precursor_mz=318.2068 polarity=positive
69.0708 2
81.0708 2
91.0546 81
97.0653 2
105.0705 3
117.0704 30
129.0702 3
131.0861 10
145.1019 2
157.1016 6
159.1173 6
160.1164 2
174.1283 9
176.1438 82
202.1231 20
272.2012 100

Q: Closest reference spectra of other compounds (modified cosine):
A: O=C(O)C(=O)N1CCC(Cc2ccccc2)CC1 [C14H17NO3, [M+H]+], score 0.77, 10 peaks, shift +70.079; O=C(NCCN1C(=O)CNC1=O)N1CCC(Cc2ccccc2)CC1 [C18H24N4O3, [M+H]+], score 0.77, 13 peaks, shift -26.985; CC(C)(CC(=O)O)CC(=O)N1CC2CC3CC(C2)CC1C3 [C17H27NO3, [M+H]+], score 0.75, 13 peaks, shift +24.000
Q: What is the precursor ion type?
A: [M+H]+
Q: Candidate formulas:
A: C19H27NO3 (+1.4 ppm), C16H28FNO4 (-2.2 ppm), C13H28N5O2P (+4.6 ppm); 13 CHNOPSFCl formulas within 10 ppm
Q: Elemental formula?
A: C19H27NO3
Q: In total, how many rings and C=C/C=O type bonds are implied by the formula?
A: 7
Q: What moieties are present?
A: carboxylic acid, amide, benzene ring, piperidine
Q: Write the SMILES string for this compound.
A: CC(C)(CCC(=O)O)C(=O)N1CCC(Cc2ccccc2)CC1
Q: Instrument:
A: Bruker timsTOF Pro 2
Q: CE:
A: 40 eV
Q: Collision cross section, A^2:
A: 183.7
